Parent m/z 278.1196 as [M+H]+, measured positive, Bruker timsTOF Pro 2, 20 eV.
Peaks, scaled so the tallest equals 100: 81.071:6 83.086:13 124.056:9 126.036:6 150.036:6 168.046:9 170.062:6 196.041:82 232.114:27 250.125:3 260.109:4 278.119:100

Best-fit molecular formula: C15H16FNO3
Q: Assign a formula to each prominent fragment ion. 232.114 C14H15FNO+; 196.041 C9H7FNO3+; 170.062 C8H9FNO2+; 168.046 C8H7FNO2+; 150.036 C8H5FNO+; 124.056 C7H7FN+; 83.086 C6H11+; 81.071 C6H9+
Annotated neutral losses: CH2O2 (formic acid (or H2O + CO)) to 232.114
Top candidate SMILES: C1CC=CCC1C(=O)Nc1ccc(CC(=O)O)c(F)c1
